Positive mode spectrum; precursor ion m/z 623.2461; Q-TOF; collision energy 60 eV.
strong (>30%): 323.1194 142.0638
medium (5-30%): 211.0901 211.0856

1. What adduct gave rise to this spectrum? [2M+Na]+
2. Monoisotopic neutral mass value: 300.1285
3. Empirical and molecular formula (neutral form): C14H18F2N2O3
4. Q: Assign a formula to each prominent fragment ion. 211.0856 C8H13FN2NaO2+; 142.0638 C5H10FNNaO+
5. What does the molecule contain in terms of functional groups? alcohol, urea, benzene ring, pyrrolidine, aryl fluoride
6. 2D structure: O=C(NCCOc1ccccc1F)N1CC(F)CC1CO
